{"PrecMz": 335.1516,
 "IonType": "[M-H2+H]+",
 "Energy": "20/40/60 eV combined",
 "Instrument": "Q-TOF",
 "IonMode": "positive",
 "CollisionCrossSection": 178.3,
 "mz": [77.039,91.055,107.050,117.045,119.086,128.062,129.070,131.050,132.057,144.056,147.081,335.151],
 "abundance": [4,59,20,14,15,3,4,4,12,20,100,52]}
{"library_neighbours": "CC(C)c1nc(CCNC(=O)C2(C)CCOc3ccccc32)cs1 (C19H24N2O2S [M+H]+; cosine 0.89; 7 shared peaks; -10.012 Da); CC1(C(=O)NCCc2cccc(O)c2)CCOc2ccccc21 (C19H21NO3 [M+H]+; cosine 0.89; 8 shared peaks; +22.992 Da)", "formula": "C19H20N4O2", "rdbe": "12", "smiles": "n1(C)nc(C)c2cc(NC(=O)C3CCCc4c(O)cccc43)cnc21"}
